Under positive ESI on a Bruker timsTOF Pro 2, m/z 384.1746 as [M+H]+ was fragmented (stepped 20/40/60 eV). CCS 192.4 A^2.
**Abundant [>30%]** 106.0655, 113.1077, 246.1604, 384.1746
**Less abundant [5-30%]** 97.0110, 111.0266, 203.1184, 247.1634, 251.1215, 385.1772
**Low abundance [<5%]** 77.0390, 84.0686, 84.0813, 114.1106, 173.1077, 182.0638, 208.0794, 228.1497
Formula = C21H25N3O2S
Smiles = O=C(CCc1ccsc1)N1CCN(C2CCN(c3ccccc3)C2=O)CC1
